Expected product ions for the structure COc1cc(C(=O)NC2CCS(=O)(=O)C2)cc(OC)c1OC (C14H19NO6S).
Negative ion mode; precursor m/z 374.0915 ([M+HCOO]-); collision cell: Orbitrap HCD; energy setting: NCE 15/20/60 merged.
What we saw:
**intense (>30%)** 63.9619 [O2S-]	328.0865 [C14H18NO6S-]
**moderate (5-30%)** 44.9978	78.9854 [CH3O2S-]
**faint (<5%)** 41.9980 [CNO-]	166.0627	210.0773 [C10H12NO4-]	252.0881
